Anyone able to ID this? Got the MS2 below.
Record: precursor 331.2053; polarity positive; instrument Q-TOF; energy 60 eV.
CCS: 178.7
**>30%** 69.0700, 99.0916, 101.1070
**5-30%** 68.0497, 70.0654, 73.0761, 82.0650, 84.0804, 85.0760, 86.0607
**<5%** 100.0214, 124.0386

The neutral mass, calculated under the [M+H]+ assumption, is 331.2053 - 1.0073 = 330.1980 Da.
Of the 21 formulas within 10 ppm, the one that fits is C16H30N2O3S (+0.9 ppm, RDBE 3).
Explaining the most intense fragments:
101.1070 C5H13N2+, loss of C11H18O3S
99.0916 C5H11N2+, loss of C11H20O3S
86.0607 C4H8NO+, loss of C12H23NO2S
85.0760 C4H9N2+, loss of C12H22O3S
84.0804 C5H10N+, loss of C11H21NO3S
82.0650 C5H8N+, loss of C11H23NO3S
70.0654 C4H8N+, loss of C12H23NO3S
69.0700 C5H9+, loss of C11H22N2O3S
68.0497 C4H6N+, loss of C12H25NO3S
Structural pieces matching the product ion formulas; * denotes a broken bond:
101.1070 *N1CCCN(*)CC1
99.0916 *N1CCCN(*)CC1
Spectrum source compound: CCC(=O)N1CCCN(S(=O)(=O)CC2CCCC(C)C2)CC1, C16H30N2O3S.
